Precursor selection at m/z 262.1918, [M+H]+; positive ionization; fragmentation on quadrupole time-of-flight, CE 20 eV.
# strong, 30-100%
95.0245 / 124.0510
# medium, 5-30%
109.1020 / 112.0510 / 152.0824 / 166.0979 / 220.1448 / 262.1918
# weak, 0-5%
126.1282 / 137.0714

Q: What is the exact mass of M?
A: 261.1841
Q: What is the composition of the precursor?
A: C15H24N3O+
Q: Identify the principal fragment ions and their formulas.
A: 220.1448 C12H18N3O+, 166.0979 C8H12N3O+, 152.0824 C7H10N3O+, 137.0714 C7H9N2O+, 126.1282 C8H16N+, 124.0510 C5H6N3O+, 109.1020 C8H13+, 95.0245 C4H3N2O+
Q: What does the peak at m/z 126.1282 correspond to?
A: C8H16N+
Q: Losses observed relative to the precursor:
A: C3H6 (propene) to 220.1448
Q: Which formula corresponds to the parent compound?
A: C15H23N3O
Q: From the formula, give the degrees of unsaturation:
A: 6
Q: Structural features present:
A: amide, pyrazole
Q: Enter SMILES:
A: CC(C)n1nccc1C(=O)N1CC(C)(C)C1C1CC1
